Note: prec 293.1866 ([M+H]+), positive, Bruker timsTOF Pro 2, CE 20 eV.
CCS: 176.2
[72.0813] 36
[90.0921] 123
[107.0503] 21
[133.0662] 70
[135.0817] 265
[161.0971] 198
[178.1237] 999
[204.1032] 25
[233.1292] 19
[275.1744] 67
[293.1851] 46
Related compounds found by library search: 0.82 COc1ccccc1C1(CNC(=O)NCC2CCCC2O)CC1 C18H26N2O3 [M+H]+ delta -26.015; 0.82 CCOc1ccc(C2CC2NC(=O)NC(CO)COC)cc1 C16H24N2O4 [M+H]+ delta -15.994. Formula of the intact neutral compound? C16H24N2O3. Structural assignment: CCOc1ccc(C2CC2NC(=O)NCC(O)CC)cc1.
